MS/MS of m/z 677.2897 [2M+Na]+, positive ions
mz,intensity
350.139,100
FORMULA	C17H18FN5O
FRAGMENTS	350.139 C17H18FN5NaO+
INSTRUMENT	Bruker timsTOF Pro 2
COLLISION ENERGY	20 eV
CCS	252.8
